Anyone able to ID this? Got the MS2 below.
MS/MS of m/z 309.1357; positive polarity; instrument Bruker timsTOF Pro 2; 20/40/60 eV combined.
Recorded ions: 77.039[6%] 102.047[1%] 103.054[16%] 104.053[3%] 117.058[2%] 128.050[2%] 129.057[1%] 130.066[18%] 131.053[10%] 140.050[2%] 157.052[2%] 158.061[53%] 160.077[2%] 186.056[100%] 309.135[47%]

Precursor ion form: [M+H]+
Q: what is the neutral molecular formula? C17H16N4O2
What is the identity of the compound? 6-(furan-2-yl)-2-methyl-N-[(2-methylpyrimidin-4-yl)methyl]pyridine-3-carboxamide
Structure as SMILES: Cc1nccc(CNC(=O)c2ccc(-c3ccco3)nc2C)n1
